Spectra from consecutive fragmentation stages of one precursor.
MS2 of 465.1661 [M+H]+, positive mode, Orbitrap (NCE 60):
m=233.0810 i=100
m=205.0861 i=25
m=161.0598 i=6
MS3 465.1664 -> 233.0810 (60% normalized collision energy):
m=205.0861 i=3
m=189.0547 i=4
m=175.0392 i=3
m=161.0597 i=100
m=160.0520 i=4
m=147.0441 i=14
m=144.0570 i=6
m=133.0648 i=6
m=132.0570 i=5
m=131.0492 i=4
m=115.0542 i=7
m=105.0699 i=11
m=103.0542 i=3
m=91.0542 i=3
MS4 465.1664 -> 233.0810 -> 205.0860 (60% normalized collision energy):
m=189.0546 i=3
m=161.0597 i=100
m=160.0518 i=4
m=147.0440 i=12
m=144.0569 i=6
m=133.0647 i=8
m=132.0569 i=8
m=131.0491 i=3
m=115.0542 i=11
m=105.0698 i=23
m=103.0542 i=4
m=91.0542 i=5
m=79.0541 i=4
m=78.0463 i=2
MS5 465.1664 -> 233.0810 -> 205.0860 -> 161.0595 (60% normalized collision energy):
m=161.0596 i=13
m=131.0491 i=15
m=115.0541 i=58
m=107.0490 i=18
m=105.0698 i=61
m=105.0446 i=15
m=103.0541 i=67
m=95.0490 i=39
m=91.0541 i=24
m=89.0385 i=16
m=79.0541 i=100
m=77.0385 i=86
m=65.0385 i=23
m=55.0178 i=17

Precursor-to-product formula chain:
C25H25N2O7+ -(C12H12N2O3)-> C13H13O4+ -(CO)-> C12H13O3+ -(C2H4O)-> C10H9O2+
{"formula": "C25H24N2O7", "class": "Organic acids and derivatives > Carboxylic acids and derivatives", "smiles": "COc1cc2oc(=O)c(CC(=O)NC(Cc3c[nH]c4ccccc34)C(=O)O)c(C)c2cc1OC"}
